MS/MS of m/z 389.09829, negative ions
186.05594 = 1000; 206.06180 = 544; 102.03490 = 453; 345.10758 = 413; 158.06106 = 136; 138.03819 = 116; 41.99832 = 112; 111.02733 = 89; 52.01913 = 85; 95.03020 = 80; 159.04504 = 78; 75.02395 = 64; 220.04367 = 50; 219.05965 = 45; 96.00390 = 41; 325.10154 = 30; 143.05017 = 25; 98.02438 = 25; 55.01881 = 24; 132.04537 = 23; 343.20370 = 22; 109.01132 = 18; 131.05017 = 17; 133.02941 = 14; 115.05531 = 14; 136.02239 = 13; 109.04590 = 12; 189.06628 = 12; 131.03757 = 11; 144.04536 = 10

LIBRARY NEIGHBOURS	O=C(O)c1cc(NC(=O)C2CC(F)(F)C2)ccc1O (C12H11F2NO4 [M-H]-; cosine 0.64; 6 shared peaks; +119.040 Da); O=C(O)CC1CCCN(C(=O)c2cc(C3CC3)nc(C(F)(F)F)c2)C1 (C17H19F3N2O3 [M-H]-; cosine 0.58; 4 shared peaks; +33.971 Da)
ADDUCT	[M-H]-
FORMULA	C19H19FN2O4S
FRAGMENTS	345.10758 C18H18FN2O2S-, 206.06180 C11H9FNO2-, 186.05594 C11H8NO2-, 158.06106 C10H8NO-, 138.03819 C7H8NS-, 111.02733 C6H7S-, 102.03490 C7H4N-, 41.99832 CNO-
NEUTRAL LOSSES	CO2 (carbon dioxide) to 345.10758
SMILES	O=C(CCC(=O)N1CCc2sccc2C1)NC(C(=O)O)c1ccccc1F
INSTRUMENT	Orbitrap ID-X, MSn scans merged into one pseudo-MS2
COLLISION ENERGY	NCE 15/20/40/60 merged
